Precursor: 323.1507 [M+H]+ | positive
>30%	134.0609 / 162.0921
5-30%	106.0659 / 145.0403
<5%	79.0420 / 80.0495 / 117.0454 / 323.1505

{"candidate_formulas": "C18H18N4O2 (+1.4 ppm), C10H22F4N4OS (-5.0 ppm), C17H22O6 (+5.5 ppm), C13H16F2N8 (-9.9 ppm); 41 CHNOPSFCl formulas within 10 ppm", "formula": "C18H18N4O2", "fragments": "162.0921 C10H12NO+; 145.0403 C8H5N2O+; 134.0609 C8H8NO+", "smiles": "O=C(NC1CCCOC1c1ccncc1)c1cn2ccccc2n1", "instrument": "Bruker timsTOF Pro 2", "collision_energy": "20/40/60 eV combined", "ccs": "179.4"}
